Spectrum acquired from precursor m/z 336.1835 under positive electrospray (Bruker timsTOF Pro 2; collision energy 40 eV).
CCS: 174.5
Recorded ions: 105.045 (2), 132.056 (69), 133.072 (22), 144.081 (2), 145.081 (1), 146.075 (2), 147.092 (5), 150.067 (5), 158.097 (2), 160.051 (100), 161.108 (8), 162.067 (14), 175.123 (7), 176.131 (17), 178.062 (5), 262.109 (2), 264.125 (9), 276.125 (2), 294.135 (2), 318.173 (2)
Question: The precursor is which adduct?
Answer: [M+H-H2O]+
Question: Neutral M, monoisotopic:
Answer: 353.1852
Question: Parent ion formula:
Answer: C19H22N5O+
Question: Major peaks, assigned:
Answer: 264.125 C15H14N5+, 176.131 C11H16N2+, 175.123 C11H15N2+, 162.067 C8H8N3O+, 161.108 C10H13N2+, 160.051 C8H6N3O+, 147.092 C9H11N2+, 132.056 C7H6N3+
Question: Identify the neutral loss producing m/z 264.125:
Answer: C4H8O
Question: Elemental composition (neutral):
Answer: C19H23N5O2
Question: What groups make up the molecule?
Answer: methoxy; aniline nitrogen; urea; benzene ring; piperazine; pyrimidine
Question: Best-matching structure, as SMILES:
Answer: c1(C2CC2)ncc(NC(=O)N2CCN(c3ccccc3OC)CC2)cn1
